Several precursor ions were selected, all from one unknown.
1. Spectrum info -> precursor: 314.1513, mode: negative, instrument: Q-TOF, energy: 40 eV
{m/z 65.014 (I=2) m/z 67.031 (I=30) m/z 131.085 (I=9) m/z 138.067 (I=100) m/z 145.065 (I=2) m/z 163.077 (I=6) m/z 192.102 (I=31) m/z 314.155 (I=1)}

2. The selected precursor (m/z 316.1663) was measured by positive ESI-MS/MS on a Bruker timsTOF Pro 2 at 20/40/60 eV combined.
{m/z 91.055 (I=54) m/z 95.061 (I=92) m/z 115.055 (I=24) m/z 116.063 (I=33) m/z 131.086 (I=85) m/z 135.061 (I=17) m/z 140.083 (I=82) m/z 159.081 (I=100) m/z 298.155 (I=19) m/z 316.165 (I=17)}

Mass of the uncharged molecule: 315.1586 from 314.1513 as [M-H]-; 315.1590 from 316.1663 as [M+H]+.
Provide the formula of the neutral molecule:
C17H21N3O3
Can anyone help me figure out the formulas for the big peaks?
from the [M-H]- precursor, 192.102 C11H14NO2-; 163.077 C10H11O2-; 138.067 C6H8N3O-; 131.085 C10H11-; 67.031 C3H3N2-
Best-matching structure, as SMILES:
Cc1cccc(CC(CNC(=O)C(C)n2cccn2)C(=O)O)c1
What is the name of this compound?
2-[(3-methylphenyl)methyl]-3-[2-(1H-pyrazol-1-yl)propanamido]propanoic acid
